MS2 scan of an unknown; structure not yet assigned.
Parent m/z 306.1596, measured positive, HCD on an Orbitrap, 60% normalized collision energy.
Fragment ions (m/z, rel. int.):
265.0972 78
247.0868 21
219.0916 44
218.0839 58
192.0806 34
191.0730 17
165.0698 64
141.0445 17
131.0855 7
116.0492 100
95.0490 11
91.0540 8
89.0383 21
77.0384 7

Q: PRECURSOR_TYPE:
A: [M+H]+
Q: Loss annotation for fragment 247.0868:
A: C3H9N
Q: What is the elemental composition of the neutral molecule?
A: C19H19N3O
Q: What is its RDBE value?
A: 12
Q: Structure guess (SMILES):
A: CCN(C)C(=O)c1cc(-c2ccccc2)n(-c2ccccc2)n1
